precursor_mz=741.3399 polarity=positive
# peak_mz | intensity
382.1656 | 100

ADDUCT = [2M+Na]+
NEUTRAL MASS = 359.1746
FORMULA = C21H21N5O
INSTRUMENT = Bruker timsTOF Pro 2
COLLISION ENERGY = 20 eV
CCS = 279.5
